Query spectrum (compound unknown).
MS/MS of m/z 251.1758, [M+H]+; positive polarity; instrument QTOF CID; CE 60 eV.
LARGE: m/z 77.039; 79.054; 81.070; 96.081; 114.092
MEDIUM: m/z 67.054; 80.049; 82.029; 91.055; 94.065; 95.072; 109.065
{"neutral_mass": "250.1681", "precursor_ion": "C14H23N2O2+", "fragments": "114.092 C6H12NO+; 96.081 C6H10N+; 81.070 C6H9+; 79.054 C6H7+; 77.039 C6H5+", "formula": "C14H22N2O2", "rdbe": "5", "smiles": "O=C(C1CC12CCNCC2)N1CC2CCC(C1)O2"}
